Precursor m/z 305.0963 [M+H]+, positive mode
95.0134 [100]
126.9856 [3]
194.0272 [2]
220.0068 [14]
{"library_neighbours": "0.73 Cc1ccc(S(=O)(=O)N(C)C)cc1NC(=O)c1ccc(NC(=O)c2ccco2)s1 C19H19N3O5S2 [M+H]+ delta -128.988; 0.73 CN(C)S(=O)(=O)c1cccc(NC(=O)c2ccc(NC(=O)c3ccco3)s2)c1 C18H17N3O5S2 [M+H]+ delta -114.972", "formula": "C15H16N2O3S", "fragments": "220.0068 C10H6NO3S+, 95.0134 C5H3O2+", "smiles": "C1CCC1CNC(=O)c1ccc(NC(=O)c2ccco2)s1", "instrument": "Bruker timsTOF Pro 2", "collision_energy": "40 eV", "ccs": "175.2"}
